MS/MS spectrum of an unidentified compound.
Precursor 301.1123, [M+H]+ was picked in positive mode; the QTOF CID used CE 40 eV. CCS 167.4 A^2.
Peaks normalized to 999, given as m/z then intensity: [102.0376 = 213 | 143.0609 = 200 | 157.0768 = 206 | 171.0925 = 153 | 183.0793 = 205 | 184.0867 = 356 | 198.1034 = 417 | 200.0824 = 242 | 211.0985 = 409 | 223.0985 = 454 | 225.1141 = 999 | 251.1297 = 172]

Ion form [M+H]+; neutral M computed as 301.1123 - 1.0073 = 300.1050.
Got 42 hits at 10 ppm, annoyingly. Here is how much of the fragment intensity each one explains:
C15H16N4OS +1.8 ppm, 100%
C8H13FN10S +6.9 ppm, 90%
C8H21N4O4PS +9.7 ppm, 91%
The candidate C15H16N4OS wins on explained fragment intensity; error +1.8 ppm, RDBE 10.
So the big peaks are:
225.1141 C13H13N4+, loss of C2H4OS
223.0985 C13H11N4+, loss of C2H6OS
211.0985 C12H11N4+, loss of C3H6OS
184.0867 C11H10N3+, loss of C4H7NOS
102.0376 C4H8NS+, loss of C11H9N3O
Product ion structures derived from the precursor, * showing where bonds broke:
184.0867 *c1nc2cc(C)nn2c2ccccc12
Everything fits Cc1cc2nc(N3CCS(=O)CC3)c3ccccc3n2n1, a C15H16N4OS molecule.
